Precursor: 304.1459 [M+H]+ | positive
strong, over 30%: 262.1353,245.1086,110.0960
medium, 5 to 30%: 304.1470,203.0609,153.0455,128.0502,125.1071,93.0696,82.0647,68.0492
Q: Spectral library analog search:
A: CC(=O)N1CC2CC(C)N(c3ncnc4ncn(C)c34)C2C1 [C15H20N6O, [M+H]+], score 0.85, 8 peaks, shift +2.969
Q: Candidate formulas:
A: C8H20ClF2N7O (+0.1 ppm), C16H18FN3O2 (+1.1 ppm), C10H24Cl2FN5 (-2.2 ppm), C8H22FN5O4S (+3.2 ppm), C19H17N3O (+4.8 ppm); 15 CHNOPSFCl formulas within 5 ppm
Q: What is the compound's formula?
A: C16H18FN3O2
Q: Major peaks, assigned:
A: 262.1353 C14H17FN3O+; 245.1086 C14H14FN2O+; 153.0455 C7H6FN2O+; 125.1071 C7H13N2+; 110.0960 C7H12N+; 93.0696 C7H9+; 82.0647 C5H8N+; 68.0492 C4H6N+
Q: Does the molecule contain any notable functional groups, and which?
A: amide, benzene ring, pyrrolidine, aryl fluoride
Q: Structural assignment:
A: CC(=O)N1CC2CC(C)N(c3nc4ccc(F)cc4o3)C2C1
Q: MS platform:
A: Orbitrap ID-X
Q: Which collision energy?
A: 45% (normalized)
